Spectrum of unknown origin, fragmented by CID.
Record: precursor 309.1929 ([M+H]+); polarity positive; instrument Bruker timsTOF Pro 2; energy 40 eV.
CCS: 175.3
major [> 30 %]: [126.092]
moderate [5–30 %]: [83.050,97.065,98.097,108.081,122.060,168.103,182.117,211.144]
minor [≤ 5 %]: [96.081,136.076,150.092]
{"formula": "C15H24N4O3", "smiles": "CCc1nc(CN2CCC(C(O)C(=O)NC3CC3)CC2)no1"}
